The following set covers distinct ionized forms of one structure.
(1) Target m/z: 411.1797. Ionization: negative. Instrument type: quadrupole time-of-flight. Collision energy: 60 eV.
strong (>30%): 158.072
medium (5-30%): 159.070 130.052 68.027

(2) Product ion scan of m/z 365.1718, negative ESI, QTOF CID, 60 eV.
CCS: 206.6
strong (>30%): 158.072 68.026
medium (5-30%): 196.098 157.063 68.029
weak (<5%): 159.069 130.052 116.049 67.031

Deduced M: 366.1815 from 411.1797 as [M+HCOO]-, 366.1791 from 365.1718 as [M-H]-.
FORMULA: C19H22N6O2
FRAGMENTS: from the [M-H]- precursor, 158.072 C9H8N3-, 130.052 C8H6N2-, 116.049 C8H6N-, 68.026 C2H2N3-, 67.031 C3H3N2-
SMILES: n1cn(-c2ccc(CC(=O)NC3CC(Cn4cccn4)CC3O)cc2)cn1
